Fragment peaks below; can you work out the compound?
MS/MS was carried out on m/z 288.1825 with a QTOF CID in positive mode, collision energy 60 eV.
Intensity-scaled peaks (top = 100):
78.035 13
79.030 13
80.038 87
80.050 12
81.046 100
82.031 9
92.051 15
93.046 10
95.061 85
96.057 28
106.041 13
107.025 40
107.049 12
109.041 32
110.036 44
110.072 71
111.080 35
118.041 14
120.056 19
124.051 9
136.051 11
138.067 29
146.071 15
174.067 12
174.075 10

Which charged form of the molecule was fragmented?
[M+H]+
Identify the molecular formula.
C15H21N5O
Moieties:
amide; pyrazole
Structure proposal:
CCc1c(NC(=O)c2ccnnc2)cnn1CCC(C)C
